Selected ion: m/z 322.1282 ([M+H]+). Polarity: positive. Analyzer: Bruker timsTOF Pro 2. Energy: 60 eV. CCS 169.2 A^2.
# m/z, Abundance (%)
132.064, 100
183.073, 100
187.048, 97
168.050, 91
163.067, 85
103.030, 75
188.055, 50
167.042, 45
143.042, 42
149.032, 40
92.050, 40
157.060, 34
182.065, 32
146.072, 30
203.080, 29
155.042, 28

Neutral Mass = 321.1201
Formula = C15H14F3N5
Precursor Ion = C15H15F3N5+
Groups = nitrile; pyridine; piperidine; imidazole; trifluoromethyl
Name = 2-{3-[5-(trifluoromethyl)-1H-imidazol-2-yl]piperidin-1-yl}pyridine-4-carbonitrile
Smiles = N#Cc1ccnc(N2CCCC(c3ncc(C(F)(F)F)[nH]3)C2)c1
